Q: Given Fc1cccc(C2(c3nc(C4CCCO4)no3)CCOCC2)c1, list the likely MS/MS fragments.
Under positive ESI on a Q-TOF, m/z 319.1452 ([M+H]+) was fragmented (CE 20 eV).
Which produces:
strong (>30%): 71.050 319.145
medium (5-30%): 149.076 161.076 179.088
weak (<5%): 113.072
Collision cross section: 171.5
